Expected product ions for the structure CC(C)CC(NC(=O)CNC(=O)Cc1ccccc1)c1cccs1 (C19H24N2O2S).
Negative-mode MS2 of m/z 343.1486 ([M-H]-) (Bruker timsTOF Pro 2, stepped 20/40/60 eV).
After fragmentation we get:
m/z 225.1069|1.000; 82.9963|0.311; 343.1487|0.179; 141.1037|0.150; 251.0855|0.057; 191.1185|0.021
